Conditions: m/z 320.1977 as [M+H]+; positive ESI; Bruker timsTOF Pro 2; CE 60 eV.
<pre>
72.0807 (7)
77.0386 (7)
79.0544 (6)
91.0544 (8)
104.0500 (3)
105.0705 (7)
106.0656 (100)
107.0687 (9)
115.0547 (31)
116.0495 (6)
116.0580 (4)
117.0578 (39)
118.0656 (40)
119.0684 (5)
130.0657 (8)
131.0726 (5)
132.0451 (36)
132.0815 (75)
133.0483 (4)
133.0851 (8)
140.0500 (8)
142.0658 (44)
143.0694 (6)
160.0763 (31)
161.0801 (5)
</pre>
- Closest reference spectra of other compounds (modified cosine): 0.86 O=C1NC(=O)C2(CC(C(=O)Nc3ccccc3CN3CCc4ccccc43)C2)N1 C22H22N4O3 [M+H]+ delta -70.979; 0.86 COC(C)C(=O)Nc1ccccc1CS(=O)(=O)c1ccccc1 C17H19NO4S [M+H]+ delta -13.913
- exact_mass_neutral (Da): 319.1896
- Which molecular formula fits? C17H25N3O3
- Major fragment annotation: 160.0763 C10H10NO+, 142.0658 C10H8N+, 132.0815 C9H10N+, 132.0451 C8H6NO+, 118.0656 C8H8N+, 117.0578 C8H7N+, 115.0547 C9H7+, 106.0656 C7H8N+
- Substructure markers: 91.0544 = benzyl/tropylium, 77.0386 = phenyl
- Proposed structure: C1CCCN1Cc1ccccc1NC(=O)CCNC(=O)OCC
